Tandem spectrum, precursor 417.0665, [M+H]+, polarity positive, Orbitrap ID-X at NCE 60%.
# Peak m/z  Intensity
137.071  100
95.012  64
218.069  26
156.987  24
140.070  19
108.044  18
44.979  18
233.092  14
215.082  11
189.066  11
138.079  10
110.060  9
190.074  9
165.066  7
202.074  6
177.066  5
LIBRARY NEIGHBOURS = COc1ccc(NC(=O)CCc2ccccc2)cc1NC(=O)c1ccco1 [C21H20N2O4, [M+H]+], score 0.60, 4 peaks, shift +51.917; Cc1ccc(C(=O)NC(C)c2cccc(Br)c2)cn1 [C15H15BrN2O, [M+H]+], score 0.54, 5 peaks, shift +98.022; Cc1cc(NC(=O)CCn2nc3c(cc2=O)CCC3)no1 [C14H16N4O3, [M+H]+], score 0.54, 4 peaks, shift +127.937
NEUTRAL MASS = 416.0598
CANDIDATE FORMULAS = C14H18ClN6O3PS (+1.2 ppm), C20H17ClN2O4S (-1.3 ppm), C17H11F2N6O3P (-1.5 ppm), C20H15Cl2FN4O (-3.5 ppm), C24H8F4N2O (+4.7 ppm); 144 CHNOPSFCl formulas within 5 ppm
FORMULA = C20H17ClN2O4S
PRECURSOR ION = C20H18ClN2O4S+
RDBE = 13
SMILES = COc1ccc(NC(=O)c2ccco2)cc1NC(=O)CSc1ccc(Cl)cc1
